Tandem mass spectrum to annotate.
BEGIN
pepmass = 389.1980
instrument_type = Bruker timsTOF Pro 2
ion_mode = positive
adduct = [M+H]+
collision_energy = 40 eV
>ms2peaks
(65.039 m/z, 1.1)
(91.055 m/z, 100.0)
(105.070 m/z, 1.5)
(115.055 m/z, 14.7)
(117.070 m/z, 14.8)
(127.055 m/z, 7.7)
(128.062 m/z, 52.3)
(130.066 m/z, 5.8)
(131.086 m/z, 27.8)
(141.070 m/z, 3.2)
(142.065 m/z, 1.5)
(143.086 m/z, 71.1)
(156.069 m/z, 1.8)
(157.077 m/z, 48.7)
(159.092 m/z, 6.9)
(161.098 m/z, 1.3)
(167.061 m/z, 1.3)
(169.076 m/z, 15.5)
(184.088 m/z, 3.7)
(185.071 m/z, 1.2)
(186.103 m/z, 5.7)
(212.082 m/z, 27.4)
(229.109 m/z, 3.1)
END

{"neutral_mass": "388.1899", "precursor_ion": "C23H25N4O2+", "formula": "C23H24N4O2", "smiles": "O=C(NC(c1ccccc1)C1CCOC1)N1Cc2cnn(-c3ccccc3)c2C1", "name": "N-[(oxolan-3-yl)(phenyl)methyl]-1-phenyl-1H,4H,5H,6H-pyrrolo[3,4-c]pyrazole-5-carboxamide"}
